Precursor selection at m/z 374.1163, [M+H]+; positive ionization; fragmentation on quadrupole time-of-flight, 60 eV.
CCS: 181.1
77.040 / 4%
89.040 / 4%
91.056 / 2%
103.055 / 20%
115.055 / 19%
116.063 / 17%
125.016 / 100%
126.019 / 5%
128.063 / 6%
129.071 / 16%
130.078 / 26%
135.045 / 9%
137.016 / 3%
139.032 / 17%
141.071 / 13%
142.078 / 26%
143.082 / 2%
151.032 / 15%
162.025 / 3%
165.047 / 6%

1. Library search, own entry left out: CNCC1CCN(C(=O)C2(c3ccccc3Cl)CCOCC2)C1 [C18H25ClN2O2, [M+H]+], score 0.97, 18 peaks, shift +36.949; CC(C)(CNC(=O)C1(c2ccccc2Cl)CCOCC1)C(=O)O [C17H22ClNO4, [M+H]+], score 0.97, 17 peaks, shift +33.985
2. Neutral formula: C20H20ClNO4
3. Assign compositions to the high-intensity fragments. 142.078 C11H10+, 130.078 C10H10+, 125.016 C7H6Cl+, 115.055 C9H7+, 103.055 C8H7+
4. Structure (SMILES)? O=C(O)c1cccc(CNC(=O)C2(c3ccccc3Cl)CCOCC2)c1
